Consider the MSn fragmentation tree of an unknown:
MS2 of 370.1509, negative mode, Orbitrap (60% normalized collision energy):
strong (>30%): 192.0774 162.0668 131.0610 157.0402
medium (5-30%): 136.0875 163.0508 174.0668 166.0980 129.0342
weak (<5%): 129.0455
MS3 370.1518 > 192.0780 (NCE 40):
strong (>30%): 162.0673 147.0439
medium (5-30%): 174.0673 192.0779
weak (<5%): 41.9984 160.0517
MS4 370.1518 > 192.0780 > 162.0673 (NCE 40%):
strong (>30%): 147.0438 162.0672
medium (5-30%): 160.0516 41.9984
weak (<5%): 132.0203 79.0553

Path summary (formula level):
C18H20N5O4- -(C9H10N2O2)-> C9H10N3O2- -(CH2O)-> C8H8N3O-
How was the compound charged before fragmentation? [M+HCOO]-
Candidate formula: C17H19N5O2
Elucidated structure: O=C(Cc1ccc2cn[nH]c2c1)Nc1cc(C2CCOCC2)[nH]n1
